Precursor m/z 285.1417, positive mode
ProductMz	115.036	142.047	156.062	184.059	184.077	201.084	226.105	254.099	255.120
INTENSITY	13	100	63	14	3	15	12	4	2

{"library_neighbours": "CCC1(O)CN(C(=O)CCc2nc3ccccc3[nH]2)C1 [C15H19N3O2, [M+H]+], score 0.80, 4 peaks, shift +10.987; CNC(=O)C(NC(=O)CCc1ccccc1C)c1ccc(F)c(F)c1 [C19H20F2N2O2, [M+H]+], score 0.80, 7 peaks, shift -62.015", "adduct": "[M+H]+", "formula": "C14H18F2N2O2", "precursor_ion": "C14H19F2N2O2+", "fragments": "201.084 C9H11F2N2O+; 184.059 C9H8F2NO+; 156.062 C8H8F2N+; 142.047 C7H6F2N+; 115.036 C6H5F2+", "groups": "amide, benzene ring, aryl fluoride", "smiles": "CCCCC(=O)NC(C(=O)NC)c1ccc(F)c(F)c1", "instrument": "Bruker timsTOF Pro 2", "collision_energy": "stepped 20/40/60 eV", "ccs": "242.5"}
